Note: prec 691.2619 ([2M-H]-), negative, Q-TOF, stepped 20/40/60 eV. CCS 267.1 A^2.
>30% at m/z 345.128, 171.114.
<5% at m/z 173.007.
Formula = C18H22N2O3S
Fragments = 171.114 C8H15N2O2-
Smiles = CN(CC(=O)O)C1CCN(C(=O)Cc2csc3ccccc23)CC1
